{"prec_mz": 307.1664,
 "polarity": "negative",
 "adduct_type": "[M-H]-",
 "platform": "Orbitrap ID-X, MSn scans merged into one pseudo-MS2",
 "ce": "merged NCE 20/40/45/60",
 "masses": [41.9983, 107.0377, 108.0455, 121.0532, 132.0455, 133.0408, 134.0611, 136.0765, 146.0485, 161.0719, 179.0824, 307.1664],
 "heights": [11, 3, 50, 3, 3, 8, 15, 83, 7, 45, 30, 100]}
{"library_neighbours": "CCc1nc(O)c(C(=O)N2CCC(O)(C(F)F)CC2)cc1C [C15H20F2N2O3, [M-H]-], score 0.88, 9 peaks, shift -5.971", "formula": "C16H24N2O4", "fragments": "161.0719 C9H9N2O-, 136.0765 C8H10NO-, 108.0455 C6H6NO-", "rdbe": "6", "smiles": "C(O)CC1(NC(=O)c2cc(C)c(CC)[nH]c2=O)CCOCC1"}
